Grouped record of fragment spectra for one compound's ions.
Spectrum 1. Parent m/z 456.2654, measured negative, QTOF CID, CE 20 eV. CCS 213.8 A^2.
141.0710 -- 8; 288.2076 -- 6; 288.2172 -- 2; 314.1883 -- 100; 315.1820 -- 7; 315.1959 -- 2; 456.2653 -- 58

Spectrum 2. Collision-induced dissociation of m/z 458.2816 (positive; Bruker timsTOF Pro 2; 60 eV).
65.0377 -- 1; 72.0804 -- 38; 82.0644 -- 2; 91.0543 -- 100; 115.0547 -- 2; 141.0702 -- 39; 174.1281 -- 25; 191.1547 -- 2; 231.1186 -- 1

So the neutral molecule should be 457.2727 from 456.2654 as [M-H]-, 457.2743 from 458.2816 as [M+H]+.
1. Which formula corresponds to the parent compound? C29H35N3O2
2. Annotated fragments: from the [M+H]+ precursor, 174.1281 C12H16N+; 141.0702 C11H9+; 91.0543 C7H7+; 72.0804 C4H10N+
3. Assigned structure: CC(C)C(NC(=O)Cc1cccc2ccccc12)C(=O)NC1CCN(Cc2ccccc2)CC1
4. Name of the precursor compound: N-(1-benzylpiperidin-4-yl)-3-methyl-2-[2-(naphthalen-1-yl)acetamido]butanamide
